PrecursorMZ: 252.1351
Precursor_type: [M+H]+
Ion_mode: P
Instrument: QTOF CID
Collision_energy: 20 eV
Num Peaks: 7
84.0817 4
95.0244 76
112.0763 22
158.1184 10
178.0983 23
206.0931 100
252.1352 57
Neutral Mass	251.1270
Precursor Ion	C12H18N3O3+
Fragments	206.0931 C10H12N3O2+; 178.0983 C9H12N3O+; 158.1184 C8H16NO2+; 112.0763 C6H10NO+; 95.0244 C4H3N2O+; 84.0817 C5H10N+
Neutral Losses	C2H6O (ethanol) to 206.0931, C3H6O2 (C3H6O2 (methyl acetate or propionic acid)) to 178.0983
Diagnostic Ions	84.0817 = tetrahydropyridinium (piperidine type)
Formula	C12H17N3O3
Rdbe	6
Groups	ester, amide, piperidine, pyrazole
Smiles	CCOC(=O)C1CCCN(C(=O)c2cc[nH]n2)C1
